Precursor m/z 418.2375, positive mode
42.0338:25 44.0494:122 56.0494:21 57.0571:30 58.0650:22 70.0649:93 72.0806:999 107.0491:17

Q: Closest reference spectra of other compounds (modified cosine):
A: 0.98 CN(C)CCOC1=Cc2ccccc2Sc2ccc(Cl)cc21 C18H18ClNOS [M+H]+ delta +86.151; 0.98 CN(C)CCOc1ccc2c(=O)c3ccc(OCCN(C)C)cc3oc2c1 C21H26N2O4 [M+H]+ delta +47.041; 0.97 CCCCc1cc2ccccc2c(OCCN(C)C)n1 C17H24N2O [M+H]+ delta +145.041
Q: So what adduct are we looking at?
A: [M+H]+
Q: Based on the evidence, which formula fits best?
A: C27H31NO3
Q: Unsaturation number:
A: 13
Q: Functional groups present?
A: phenol; alcohol; tertiary amine; benzene ring
Q: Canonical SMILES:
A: CN(C)CCOc1ccc(C(=C(CCCO)c2ccccc2)c2ccc(O)cc2)cc1
Q: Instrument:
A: Orbitrap ID-X
Q: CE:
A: 60% (normalized)
